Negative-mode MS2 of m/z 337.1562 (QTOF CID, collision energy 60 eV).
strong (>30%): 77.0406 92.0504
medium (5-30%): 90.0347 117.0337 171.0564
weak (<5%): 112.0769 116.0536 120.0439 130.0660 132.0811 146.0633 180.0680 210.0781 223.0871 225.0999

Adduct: [M-H]-
Candidate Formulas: C20H22N2O3 (+1.3 ppm), C15H28FO5P (-7.0 ppm), C17H26N2O3S (-8.7 ppm); 45 CHNOPSFCl formulas within 10 ppm
Formula: C20H22N2O3
Smiles: c1cccc(CN(C(=O)c2ccc(C(=O)O)c(C)n2)C(C)C2CC2)c1
